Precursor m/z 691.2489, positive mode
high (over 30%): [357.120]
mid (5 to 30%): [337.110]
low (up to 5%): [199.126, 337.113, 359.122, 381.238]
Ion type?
[2M+Na]+
Which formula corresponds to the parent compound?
C15H18F4N2O2
RDBE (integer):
6
What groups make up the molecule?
amide, tertiary amine, benzene ring, piperazine
Name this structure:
1-[4-(2,2-difluoroethyl)piperazin-1-yl]-2-[3-(difluoromethoxy)phenyl]ethan-1-one
Top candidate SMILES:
O=C(Cc1cccc(OC(F)F)c1)N1CCN(CC(F)F)CC1
MS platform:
Bruker timsTOF Pro 2
CE:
40 eV
CCS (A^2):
251.2
